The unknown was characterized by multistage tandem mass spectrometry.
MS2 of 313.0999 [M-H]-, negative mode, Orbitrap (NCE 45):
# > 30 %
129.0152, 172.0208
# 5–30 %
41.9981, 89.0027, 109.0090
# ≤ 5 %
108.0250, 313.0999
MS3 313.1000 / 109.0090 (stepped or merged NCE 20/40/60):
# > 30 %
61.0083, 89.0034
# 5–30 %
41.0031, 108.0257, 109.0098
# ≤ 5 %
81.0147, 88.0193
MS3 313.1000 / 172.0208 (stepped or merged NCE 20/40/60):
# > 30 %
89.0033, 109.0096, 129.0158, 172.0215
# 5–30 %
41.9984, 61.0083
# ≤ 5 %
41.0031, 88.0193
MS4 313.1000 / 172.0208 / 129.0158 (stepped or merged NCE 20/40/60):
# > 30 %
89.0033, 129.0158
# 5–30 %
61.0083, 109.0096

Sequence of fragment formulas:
C14H15F2N2O4-, minus C8H13FN2O3 gives C6H2FO-
C14H15F2N2O4-, minus C4H12FNO3 gives C10H3FNO-
1. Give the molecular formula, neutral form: C14H16F2N2O4
2. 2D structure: O=C(NCCC(=O)N1CCOCC1)c1c(F)ccc(O)c1F
